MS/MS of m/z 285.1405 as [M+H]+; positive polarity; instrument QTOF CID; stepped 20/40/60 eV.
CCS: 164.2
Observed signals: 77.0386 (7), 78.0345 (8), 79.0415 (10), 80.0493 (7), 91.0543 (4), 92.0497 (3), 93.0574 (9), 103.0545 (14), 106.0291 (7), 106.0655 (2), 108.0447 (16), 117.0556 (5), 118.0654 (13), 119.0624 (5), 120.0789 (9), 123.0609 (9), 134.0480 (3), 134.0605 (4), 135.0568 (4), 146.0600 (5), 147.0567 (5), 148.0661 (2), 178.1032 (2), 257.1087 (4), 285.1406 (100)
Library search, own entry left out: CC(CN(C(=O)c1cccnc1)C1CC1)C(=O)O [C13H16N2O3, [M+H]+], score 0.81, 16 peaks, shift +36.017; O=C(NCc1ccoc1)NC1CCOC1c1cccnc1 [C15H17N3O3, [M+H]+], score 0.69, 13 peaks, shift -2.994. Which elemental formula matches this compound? C17H17FN2O. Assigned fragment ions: 123.0609 C8H8F+; 118.0654 C8H8N+; 108.0447 C6H6NO+; 103.0545 C8H7+; 93.0574 C6H7N+; 80.0493 C5H6N+; 79.0415 C5H5N+; 77.0386 C6H5+. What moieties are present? amide, benzene ring, pyridine, aryl fluoride. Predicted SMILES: C1(N(CCc2cccc(F)c2)C(=O)c2cccnc2)CC1.
